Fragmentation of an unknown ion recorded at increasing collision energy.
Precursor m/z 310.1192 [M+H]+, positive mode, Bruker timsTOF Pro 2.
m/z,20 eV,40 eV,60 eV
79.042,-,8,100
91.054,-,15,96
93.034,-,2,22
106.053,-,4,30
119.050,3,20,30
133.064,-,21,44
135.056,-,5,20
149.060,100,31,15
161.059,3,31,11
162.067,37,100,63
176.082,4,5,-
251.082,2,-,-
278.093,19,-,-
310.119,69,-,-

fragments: 278.093 C16H12N3O2+, 162.067 C8H8N3O+, 149.060 C9H9O2+, 133.064 C9H9O+, 119.050 C8H7O+, 93.034 C6H5O+, 91.054 C7H7+
formula: C17H15N3O3
smiles: c1ncn(-c2cccc(OCc3ccccc3C(=O)OC)c2)n1
